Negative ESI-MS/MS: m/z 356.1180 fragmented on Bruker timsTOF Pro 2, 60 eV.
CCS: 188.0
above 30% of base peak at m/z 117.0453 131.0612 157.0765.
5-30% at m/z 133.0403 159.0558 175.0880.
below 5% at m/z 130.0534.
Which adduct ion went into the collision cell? [M-H]-
Molecular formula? C19H20ClN3O2
Exercise: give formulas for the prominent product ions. 159.0558 C9H7N2O-; 157.0765 C10H9N2-; 133.0403 C7H5N2O-; 131.0612 C8H7N2-; 117.0453 C7H5N2-
Annotation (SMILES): Cc1c(Cl)cccc1NCC(=O)N1c2ccccc2NC(=O)C1(C)C
